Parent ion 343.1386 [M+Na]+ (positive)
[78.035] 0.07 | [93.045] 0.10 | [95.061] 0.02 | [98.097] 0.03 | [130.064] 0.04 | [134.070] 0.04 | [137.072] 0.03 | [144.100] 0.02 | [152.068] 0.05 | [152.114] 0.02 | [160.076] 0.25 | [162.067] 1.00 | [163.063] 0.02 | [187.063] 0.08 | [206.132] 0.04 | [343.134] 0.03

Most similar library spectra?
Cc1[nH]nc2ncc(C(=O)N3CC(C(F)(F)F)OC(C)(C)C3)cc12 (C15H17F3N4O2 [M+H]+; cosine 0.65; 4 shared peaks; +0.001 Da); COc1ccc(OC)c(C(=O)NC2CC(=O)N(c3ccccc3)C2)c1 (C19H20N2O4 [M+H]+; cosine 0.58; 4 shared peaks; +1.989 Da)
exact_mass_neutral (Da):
320.1485
From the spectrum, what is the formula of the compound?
C15H20N4O4
Main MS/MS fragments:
187.063 C9H7N4O+, 162.067 C8H8N3O+, 78.035 C5H4N+
Structural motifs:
ester; amide; pyridine
What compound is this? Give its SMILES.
CCC(C)C(=O)NCC(=O)OCCn1nc2ccccn2c1=O
MS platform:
Bruker timsTOF Pro 2
Which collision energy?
40 eV
Collision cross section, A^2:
178.1
